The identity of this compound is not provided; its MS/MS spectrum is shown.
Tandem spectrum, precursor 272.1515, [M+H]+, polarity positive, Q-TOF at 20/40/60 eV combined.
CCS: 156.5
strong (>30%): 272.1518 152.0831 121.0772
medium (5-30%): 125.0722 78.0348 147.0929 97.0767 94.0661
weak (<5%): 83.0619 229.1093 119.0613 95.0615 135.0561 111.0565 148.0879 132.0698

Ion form [M+H]+; neutral M computed as 272.1515 - 1.0073 = 271.1442.
We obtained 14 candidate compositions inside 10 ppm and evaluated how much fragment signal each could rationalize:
C11H18FN5O2 -0.8 ppm, 97%
C12H22N3O2P -2.7 ppm, 97%
C14H17N5O +3.4 ppm, 99%
C13H22ClN3O -3.4 ppm, 88%
C11H21N5OS -9.1 ppm, 97%
Looks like C14H17N5O is the answer: fragments fit, +3.4 ppm, RDBE 9.
Fragment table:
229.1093 C12H13N4O+, loss of C2H5N
152.0831 C7H10N3O+, loss of C7H8N2
147.0929 C9H11N2+, loss of C5H7N3O
121.0772 C7H9N2+, loss of C7H9N3O
119.0613 C7H7N2+, loss of C7H11N3O
83.0619 C4H7N2+, loss of C10H11N3O
78.0348 C5H4N+, loss of C9H14N4O
The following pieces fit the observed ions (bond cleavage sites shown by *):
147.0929 *CCN(CC*)c1ccccn1
83.0619 *N1CCN(*)CC1
78.0348 *c1ccccn1
Match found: C14H17N5O / C1CN(c2ccccn2)CCN1c1nccn(C)c1=O
